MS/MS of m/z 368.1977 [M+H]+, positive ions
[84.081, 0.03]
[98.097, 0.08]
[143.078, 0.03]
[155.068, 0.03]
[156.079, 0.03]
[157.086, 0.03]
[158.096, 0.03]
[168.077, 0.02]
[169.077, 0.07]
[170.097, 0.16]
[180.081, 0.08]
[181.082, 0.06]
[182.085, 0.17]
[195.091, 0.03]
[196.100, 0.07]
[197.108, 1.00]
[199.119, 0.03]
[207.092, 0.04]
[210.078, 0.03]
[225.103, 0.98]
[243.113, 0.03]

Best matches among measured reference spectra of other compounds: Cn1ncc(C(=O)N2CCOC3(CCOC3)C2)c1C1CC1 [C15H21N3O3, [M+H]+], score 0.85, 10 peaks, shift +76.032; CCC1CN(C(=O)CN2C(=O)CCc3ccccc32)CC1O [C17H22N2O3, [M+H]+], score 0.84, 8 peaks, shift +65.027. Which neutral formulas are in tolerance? C21H25N3O3 (+2.3 ppm), C19H27F2N3S (+2.9 ppm), C11H26ClF4N7 (+8.1 ppm), C14H30N3O6P (+8.7 ppm); 46 CHNOPSFCl formulas within 10 ppm. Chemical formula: C21H25N3O3. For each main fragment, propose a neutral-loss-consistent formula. 225.103 C14H13N2O+; 197.108 C13H13N2+; 182.085 C12H10N2+. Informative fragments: 84.081 = tetrahydropyridinium (piperidine type). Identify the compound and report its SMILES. Cc1ccccc1-n1ncc(C(=O)OCC(=O)N2CCCCC2)c1C1CC1. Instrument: Bruker timsTOF Pro 2. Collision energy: 40 eV. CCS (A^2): 195.8.
